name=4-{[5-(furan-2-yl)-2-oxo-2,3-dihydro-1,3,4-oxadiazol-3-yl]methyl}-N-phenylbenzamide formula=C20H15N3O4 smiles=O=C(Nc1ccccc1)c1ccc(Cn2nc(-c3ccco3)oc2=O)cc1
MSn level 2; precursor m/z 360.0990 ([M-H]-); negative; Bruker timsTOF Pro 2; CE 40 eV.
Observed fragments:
107.0246: 6% <C5H3N2O->
151.0143: 100% <C6H3N2O3->
209.0873: 6%
243.1002: 5%
Collision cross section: 210.8
